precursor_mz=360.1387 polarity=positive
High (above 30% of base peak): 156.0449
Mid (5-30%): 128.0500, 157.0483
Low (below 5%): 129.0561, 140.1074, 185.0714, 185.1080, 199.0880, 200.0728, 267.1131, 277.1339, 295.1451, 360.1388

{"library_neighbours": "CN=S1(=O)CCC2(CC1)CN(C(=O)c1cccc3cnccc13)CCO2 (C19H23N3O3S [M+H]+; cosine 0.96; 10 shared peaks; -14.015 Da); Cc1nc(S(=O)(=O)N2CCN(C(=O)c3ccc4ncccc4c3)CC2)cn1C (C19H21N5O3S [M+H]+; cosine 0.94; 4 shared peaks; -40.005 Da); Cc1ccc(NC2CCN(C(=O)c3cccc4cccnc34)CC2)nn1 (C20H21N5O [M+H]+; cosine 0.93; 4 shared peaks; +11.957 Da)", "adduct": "[M+H]+", "formula": "C18H21N3O3S", "fragments": "199.0880 C12H11N2O+, 156.0449 C10H6NO+, 128.0500 C9H6N+", "name": "9-imino-4-(isoquinoline-7-carbonyl)-1-oxa-9lambda6-thia-4-azaspiro[5.5]undecan-9-one", "smiles": "N=S1(=O)CCC2(CC1)CN(C(=O)c1ccc3ccncc3c1)CCO2", "instrument": "Bruker timsTOF Pro 2", "collision_energy": "40 eV", "ccs": "191.0"}
